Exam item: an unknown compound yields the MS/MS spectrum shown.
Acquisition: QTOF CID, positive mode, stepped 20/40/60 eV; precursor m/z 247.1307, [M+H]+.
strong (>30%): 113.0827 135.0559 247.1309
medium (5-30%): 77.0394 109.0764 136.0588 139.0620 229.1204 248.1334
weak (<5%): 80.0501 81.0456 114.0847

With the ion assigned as [M+H]+, the free molecule has mass 247.1307 - 1.0073 = 246.1234.
Mass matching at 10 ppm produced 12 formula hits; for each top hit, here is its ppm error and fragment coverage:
C11H14N6O +2.1 ppm, 85%
C8H15FN6O2 -2.6 ppm, 26%
C9H19N4O2P -4.6 ppm, 32%
C11H14N6O accounts for the largest share of fragment intensity and is selected (+2.1 ppm, RDBE 8).
Fragment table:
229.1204 C11H13N6+, loss of water (H2O)
139.0620 C5H7N4O+, loss of C6H8N2
135.0559 C7H7N2O+, loss of C4H8N4
113.0827 C4H9N4+, loss of C7H6N2O
109.0764 C6H9N2+, loss of C5H6N4O
Identified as Cc1nc(NC(=O)c2n[nH]c3c2CCC3)n(C)n1 (molecular formula C11H14N6O).
